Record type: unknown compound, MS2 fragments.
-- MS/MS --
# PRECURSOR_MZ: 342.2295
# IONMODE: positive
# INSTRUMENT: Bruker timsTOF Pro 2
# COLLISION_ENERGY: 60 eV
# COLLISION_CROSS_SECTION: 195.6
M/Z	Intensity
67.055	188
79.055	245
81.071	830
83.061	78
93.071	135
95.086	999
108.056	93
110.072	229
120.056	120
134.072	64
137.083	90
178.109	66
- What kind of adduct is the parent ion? [M+H]+
- Looking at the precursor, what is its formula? C19H28N5O+
- Fragmentation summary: 110.072 C5H8N3+, 95.086 C7H11+, 81.071 C6H9+, 79.055 C6H7+, 67.055 C5H7+
- What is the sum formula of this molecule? C19H27N5O
- Structure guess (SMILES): Cn1cc(-c2nn(C)cc2NC(=O)C2CCC3CCCCC3C2)cn1
- Annotated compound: N-{1,1'-dimethyl-1H,1'H-[3,4'-bipyrazol]-4-yl}-decahydronaphthalene-2-carboxamide
